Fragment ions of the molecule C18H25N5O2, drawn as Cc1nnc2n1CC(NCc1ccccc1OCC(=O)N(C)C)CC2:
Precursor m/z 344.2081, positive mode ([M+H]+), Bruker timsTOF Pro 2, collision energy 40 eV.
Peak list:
86.061(37%) <C4H8NO+>, 91.055(27%) <C7H7+>, 93.071(8%) <C7H9+>, 121.066(100%) <C8H9O+>, 136.087(4%) <C7H10N3+>,
164.108(27%) <C10H14NO+>, 192.103(14%) <C11H14NO2+>
Collision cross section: 177.8
